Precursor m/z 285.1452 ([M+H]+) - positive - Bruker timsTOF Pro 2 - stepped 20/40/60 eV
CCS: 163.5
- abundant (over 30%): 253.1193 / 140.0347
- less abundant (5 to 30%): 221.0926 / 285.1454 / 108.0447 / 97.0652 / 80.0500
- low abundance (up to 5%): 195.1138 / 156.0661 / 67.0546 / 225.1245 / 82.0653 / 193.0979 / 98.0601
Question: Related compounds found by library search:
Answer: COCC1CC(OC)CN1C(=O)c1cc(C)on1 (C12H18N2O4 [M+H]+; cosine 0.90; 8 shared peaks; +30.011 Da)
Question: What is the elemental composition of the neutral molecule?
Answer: C13H20N2O5
Question: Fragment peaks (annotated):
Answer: 253.1193 C12H17N2O4+; 221.0926 C11H13N2O3+; 140.0347 C6H6NO3+; 108.0447 C6H6NO+; 97.0652 C6H9O+; 80.0500 C5H6N+
Question: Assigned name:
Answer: 3-[(2S,4S)-4-methoxy-2-(methoxymethyl)pyrrolidine-1-carbonyl]-5-(methoxymethyl)-1,2-oxazole
Question: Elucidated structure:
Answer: COCc1cc(C(=O)N2CC(OC)CC2COC)no1
